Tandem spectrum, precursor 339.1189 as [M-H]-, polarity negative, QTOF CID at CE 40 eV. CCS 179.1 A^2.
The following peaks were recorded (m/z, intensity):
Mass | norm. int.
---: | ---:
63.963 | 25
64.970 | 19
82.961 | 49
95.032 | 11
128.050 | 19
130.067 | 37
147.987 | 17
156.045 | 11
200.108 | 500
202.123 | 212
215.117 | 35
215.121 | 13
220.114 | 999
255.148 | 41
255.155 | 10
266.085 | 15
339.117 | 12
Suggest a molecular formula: C16H21FN2O3S. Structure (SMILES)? O=C(c1ccc(F)c(S(=O)(=O)NC2CC2)c1)N1CCCCCC1.
